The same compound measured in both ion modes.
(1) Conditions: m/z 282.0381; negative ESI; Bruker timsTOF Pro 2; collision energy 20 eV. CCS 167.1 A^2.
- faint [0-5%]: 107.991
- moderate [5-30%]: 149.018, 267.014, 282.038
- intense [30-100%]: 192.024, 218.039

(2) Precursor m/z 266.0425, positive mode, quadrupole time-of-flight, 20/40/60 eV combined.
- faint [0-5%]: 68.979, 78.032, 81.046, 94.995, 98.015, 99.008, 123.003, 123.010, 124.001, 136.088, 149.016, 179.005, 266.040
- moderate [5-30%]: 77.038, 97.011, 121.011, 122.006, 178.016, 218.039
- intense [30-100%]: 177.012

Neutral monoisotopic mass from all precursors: 283.0454 from 282.0381 as [M-H]-; 283.0458 from 266.0425 as [M+H-H2O]+.
Q: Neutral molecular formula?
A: C11H13N3O2S2
Q: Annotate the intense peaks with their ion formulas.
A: from the [M-H]- precursor, 267.014 C10H9N3O2S2-; 218.039 C10H8N3OS-; 192.024 C8H6N3OS-; 149.018 C7H5N2S-
Q: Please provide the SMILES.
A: CS(=O)CCNC(=O)c1cc(-c2cccs2)n[nH]1
